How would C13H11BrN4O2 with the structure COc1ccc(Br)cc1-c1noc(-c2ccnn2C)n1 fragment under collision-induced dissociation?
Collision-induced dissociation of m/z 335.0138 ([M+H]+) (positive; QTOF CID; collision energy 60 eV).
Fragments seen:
109.0405, 100; 81.0460, 41 <C4H5N2+>; 237.9384, 18 <C8H3BrN2O2+>; 181.9477, 12; 197.9566, 12; 118.0520, 8; 142.9499, 8 <C5H4Br+>; 91.0413, 7; 103.0297, 7; 82.0533, 5 <C4H6N2+>; 169.0628, 4; 82.0287, 4; 155.9444, 4; 117.0470, 4; 157.0659, 4; 132.0471, 4; 110.0377, 4; 103.0256, 4
CCS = 174.6
